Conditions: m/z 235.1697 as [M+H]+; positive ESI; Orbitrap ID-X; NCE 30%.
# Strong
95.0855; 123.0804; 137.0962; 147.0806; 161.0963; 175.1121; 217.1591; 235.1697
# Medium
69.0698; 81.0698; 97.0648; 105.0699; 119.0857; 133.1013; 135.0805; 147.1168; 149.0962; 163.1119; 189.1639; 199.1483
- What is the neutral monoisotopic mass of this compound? 234.1620
- Precursor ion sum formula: C15H23O2+
- Main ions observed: 217.1591 C15H21O+; 189.1639 C14H21+; 175.1121 C12H15O+; 161.0963 C11H13O+; 147.0806 C10H11O+; 137.0962 C9H13O+; 123.0804 C8H11O+; 95.0855 C7H11+
- How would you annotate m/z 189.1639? C14H21+
- Annotated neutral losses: H2O (water) to 217.1591
- Suggest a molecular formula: C15H22O2
- Compound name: Isopetasol
- Annotated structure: CC(C)=C1CC2(C)C(=CC1=O)CCC(O)C2C
- Most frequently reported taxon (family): Asteraceae
